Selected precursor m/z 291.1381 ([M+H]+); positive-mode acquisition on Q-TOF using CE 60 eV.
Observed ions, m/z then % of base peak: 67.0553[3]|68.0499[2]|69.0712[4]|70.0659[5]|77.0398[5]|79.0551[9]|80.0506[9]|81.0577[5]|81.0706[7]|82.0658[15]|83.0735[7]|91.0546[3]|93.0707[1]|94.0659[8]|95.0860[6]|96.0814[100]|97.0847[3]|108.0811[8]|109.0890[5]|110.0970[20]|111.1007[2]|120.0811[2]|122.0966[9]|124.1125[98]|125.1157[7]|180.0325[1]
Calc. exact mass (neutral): 290.1298. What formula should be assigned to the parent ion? C15H20ClN4+. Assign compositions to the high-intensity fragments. 124.1125 C8H14N+, 122.0966 C8H12N+, 110.0970 C7H12N+, 96.0814 C6H10N+, 82.0658 C5H8N+. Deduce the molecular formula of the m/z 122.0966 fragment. C8H12N+. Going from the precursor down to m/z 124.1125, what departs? C7H6ClN3. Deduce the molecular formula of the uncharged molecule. C15H19ClN4. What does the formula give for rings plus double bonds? 8. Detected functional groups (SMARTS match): tertiary amine, aniline nitrogen, nitrile, pyridine, pyrrolidine, aryl chloride. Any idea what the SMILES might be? Cc1nc(NCC23CCCN2CCC3)c(Cl)cc1C#N.
